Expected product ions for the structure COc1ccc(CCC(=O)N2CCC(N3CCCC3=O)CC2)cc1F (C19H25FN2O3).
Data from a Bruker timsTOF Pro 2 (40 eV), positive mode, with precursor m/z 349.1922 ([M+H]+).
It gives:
84.081;0.462, 86.060;0.043, 112.076;0.023, 124.077;0.120, 139.056;0.809, 152.108;0.338, 153.072;0.041, 169.134;1.000
